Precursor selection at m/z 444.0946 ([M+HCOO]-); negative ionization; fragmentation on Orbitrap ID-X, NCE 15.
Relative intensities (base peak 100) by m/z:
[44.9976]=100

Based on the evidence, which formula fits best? C18H17ClF3N3O2
SMILES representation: C1CC(COc2ccncc2Cl)CCN1C(=O)c1ccc(C(F)(F)F)nc1
Annotated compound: 5-(4-{[(3-chloropyridin-4-yl)oxy]methyl}piperidine-1-carbonyl)-2-(trifluoromethyl)pyridine
